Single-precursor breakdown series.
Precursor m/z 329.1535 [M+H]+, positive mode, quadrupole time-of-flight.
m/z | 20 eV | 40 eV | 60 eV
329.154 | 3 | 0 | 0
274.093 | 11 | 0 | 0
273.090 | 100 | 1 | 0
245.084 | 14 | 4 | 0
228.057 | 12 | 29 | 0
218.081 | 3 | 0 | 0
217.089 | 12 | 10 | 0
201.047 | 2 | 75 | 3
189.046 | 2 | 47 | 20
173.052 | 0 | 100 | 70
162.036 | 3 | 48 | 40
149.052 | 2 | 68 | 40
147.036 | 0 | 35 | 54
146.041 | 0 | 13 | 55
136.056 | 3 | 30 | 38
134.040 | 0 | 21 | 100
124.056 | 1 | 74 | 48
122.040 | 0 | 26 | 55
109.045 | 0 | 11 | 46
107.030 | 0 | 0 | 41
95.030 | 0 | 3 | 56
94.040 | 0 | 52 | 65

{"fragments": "273.090 C12H10FN6O+; 147.036 C8H4FN2+; 109.045 C7H6F+; 95.030 C6H4F+; 94.040 C4H4N3+", "formula": "C16H17FN6O", "smiles": "O=C(Nc1cnn(C(C)(C)C)c1)c1cn(-c2ccc(F)cc2)nn1", "name": "N-(1-tert-butyl-1H-pyrazol-4-yl)-1-(4-fluorophenyl)-1H-1,2,3-triazole-4-carboxamide"}
